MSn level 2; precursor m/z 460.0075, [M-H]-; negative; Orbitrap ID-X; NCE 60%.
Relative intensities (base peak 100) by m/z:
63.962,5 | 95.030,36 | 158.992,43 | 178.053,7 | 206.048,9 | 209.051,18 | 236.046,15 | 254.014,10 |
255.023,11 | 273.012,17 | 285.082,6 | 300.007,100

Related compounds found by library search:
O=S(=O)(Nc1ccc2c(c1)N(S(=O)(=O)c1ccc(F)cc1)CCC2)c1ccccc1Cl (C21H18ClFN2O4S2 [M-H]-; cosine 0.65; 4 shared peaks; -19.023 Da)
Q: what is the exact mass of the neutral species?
461.0152
Which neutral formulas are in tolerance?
C19H12FN3O6S2 (-0.8 ppm), C25H8ClN5OS (+2.1 ppm), C15H14ClFN5O5PS (+4.8 ppm), C18H17ClFNO6S2 (-4.8 ppm), C18H11ClF3NO8 (+4.9 ppm); 195 CHNOPSFCl formulas within 5 ppm
Empirical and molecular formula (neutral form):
C19H12FN3O6S2
Write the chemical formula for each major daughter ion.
255.023 C13H7N2O2S-, 95.030 C6H4F-, 63.962 O2S-
To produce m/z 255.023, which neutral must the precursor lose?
C6H4FNO4S
Molecule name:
AMZ30
Proposed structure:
N#CC(=Cc1cccn1S(=O)(=O)c1cccc([N+](=O)[O-])c1)S(=O)(=O)c1ccc(F)cc1
